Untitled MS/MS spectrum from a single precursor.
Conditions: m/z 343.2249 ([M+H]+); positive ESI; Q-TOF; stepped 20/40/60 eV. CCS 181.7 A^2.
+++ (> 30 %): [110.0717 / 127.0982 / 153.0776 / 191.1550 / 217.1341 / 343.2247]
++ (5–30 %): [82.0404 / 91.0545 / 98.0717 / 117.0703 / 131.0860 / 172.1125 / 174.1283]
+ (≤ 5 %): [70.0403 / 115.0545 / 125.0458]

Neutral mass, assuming [M+H]+: 343.2249 - 1.0073 = 342.2176 Da.
Considering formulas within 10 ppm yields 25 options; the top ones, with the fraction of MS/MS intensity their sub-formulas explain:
C15H27FN6O2 -1.0 ppm, 75%
C18H26N6O +2.4 ppm, 100%
C16H31N4O2P -2.5 ppm, 75%
C17H31ClN4O -3.0 ppm, 66%
C15H30N6OS -7.5 ppm, 75%
In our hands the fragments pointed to C18H26N6O: +2.4 ppm, RDBE 9.
The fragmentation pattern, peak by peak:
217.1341 C13H17N2O+, loss of C5H10N4
191.1550 C12H19N2+, loss of C6H8N4O
153.0776 C6H9N4O+, loss of C12H18N2
127.0982 C5H11N4+, loss of C13H16N2O
110.0717 C5H8N3+, loss of C13H19N3O
These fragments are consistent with rac-3-[(4-ethyl-4H-1,2,4-triazol-3-yl)methyl]-1-{[(3R,4R)-1-methyl-4-phenylpyrrolidin-3-yl]methyl}urea, C18H26N6O (CCn1cnnc1CNC(=O)NCC1CN(C)CC1c1ccccc1).
